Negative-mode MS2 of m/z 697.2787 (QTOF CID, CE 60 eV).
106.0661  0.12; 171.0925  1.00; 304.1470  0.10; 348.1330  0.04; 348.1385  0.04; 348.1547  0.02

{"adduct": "[2M-H]-", "formula": "C20H19N3O3", "smiles": "c1(C(=O)Nc2cccc(C(=O)O)c2C)cnn(-c2cccc(C)c2)c1C", "name": "2-methyl-3-[5-methyl-1-(3-methylphenyl)-1H-pyrazole-4-amido]benzoic acid"}
